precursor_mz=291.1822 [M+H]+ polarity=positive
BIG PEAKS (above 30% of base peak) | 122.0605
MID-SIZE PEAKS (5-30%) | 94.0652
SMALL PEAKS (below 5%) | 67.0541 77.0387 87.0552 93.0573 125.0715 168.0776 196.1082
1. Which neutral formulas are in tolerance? C15H22N4O2 (+2.2 ppm), C13H27N2O3P (-3.5 ppm), C14H26O6 (+6.8 ppm), C12H26N4O2S (-9.4 ppm); 11 CHNOPSFCl formulas within 10 ppm
2. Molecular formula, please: C15H22N4O2
3. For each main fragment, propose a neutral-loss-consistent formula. 125.0715 C6H9N2O+; 122.0605 C7H8NO+; 94.0652 C6H8N+
4. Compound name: 1-[1-(1,3-dimethyl-1H-pyrrole-2-carbonyl)piperidin-4-yl]imidazolidin-2-one
5. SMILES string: Cc1ccn(C)c1C(=O)N1CCC(N2CCNC2=O)CC1
6. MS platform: Bruker timsTOF Pro 2
7. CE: 40 eV
8. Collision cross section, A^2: 163.2
